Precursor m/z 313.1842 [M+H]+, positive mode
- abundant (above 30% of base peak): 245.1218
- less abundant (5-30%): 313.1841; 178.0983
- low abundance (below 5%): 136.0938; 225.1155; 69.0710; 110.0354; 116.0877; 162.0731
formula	C15H22F2N4O
fragments	245.1218 C10H15F2N4O+; 225.1155 C10H14FN4O+; 178.0983 C9H12N3O+; 136.0938 C6H12F2N+
rdbe	6
smiles	CC(C1CC1)n1cc(NC(=O)N2CCC(F)(F)C(C)C2)cn1
instrument	Bruker timsTOF Pro 2
collision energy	20 eV
ccs	180.2
